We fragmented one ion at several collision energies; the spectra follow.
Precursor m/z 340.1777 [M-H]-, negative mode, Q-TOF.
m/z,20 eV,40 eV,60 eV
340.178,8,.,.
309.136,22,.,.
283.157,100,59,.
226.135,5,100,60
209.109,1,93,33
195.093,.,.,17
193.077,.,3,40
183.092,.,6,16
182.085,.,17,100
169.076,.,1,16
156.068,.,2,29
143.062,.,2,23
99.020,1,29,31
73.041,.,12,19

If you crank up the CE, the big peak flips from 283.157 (C16H19N4O-) to 182.085 (C12H10N2-).
FORMULA: C18H23N5O2
SMILES: CNC(=O)NCC(=O)N1CCCCC1c1nc(-c2ccccc2)c[nH]1
